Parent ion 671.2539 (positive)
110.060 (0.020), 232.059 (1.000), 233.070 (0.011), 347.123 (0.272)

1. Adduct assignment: [2M+Na]+
2. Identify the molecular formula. C15H20N2O6
3. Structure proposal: N(CCOC)(CC(=O)O)C(=O)C1CC(=O)N(Cc2ccco2)C1
4. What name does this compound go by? 2-(1-{1-[(furan-2-yl)methyl]-5-oxopyrrolidin-3-yl}-N-(2-methoxyethyl)formamido)acetic acid
5. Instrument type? Bruker timsTOF Pro 2
6. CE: 60 eV
7. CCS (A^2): 233.2
